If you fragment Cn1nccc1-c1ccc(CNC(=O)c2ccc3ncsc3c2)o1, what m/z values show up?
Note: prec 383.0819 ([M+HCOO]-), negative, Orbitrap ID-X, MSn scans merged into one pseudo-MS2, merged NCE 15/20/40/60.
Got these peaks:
strong (>30%): 337.0762 [C17H13N4O2S-]
medium (5-30%): 41.9981 [CNO-] 44.9976 134.0063 [C7H4NS-] 147.0562 [C8H7N2O-] 177.0124 [C8H5N2OS-]
weak (<5%): 174.0664 [C9H8N3O-]
